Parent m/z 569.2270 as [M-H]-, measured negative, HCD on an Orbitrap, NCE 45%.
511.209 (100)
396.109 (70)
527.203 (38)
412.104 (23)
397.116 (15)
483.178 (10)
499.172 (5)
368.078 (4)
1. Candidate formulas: C29H30N8O5 (+0.6 ppm), C22H36F2N4O11 (-1.0 ppm), C38H35O3P (+3.3 ppm), C21H44Cl2N2O11 (+3.6 ppm); 267 CHNOPSFCl formulas within 5 ppm
2. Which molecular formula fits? C29H30N8O5
3. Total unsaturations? 19
4. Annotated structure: CCn1c(-c2nonc2N)nc2cnc(Oc3cccc(NC(=O)c4ccc(OCCN5CCOCC5)cc4)c3)cc21
